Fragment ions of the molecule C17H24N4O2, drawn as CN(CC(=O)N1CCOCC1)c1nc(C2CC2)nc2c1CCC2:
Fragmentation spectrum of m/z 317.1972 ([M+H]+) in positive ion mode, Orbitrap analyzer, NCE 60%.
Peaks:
(135.0913, 69)
(159.0914, 162)
(160.0994, 112)
(161.1073, 61)
(174.1154, 47)
(179.1178, 196)
(188.1181, 734)
(191.1289, 47)
(202.1338, 1000)
(203.1417, 841)
(218.0965, 46)
(230.1290, 156)
(232.1122, 44)
(233.1202, 122)
(317.1975, 289)
